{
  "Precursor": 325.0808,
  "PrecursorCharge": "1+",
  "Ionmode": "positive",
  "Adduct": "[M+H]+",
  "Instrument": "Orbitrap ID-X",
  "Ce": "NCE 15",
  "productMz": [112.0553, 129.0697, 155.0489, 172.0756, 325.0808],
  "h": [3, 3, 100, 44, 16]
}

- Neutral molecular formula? C18H13FN2OS
- Annotate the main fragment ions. 172.0756 C11H10NO+; 155.0489 C11H7O+; 112.0553 C6H7FN+
- Please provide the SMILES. O=C(NC(=S)Nc1ccccc1F)c1ccc2ccccc2c1
